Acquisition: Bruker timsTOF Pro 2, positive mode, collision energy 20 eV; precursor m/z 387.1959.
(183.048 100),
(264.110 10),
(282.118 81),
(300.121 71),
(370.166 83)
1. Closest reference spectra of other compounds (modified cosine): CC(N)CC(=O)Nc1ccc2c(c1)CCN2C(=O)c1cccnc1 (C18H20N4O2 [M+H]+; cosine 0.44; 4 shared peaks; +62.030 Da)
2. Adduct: [M+NH4]+
3. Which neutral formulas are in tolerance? C11H24F5N5OS (-0.3 ppm), C8H23ClF3N9O2 (+1.5 ppm), C18H27NO5S (+2.9 ppm), C16H30ClFNO3P (-4.1 ppm); 60 CHNOPSFCl formulas within 10 ppm
4. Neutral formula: C18H27NO5S
5. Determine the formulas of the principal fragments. 370.166 C18H28NO5S+; 282.118 C14H20NO3S+; 183.048 C9H11O2S+
6. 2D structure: COc1cc(C)c(S(=O)(=O)N2CC(C)(C)OC3(CCOC3)C2)c(C)c1
7. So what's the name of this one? 9-(4-methoxy-2,6-dimethylbenzenesulfonyl)-7,7-dimethyl-2,6-dioxa-9-azaspiro[4.5]decane
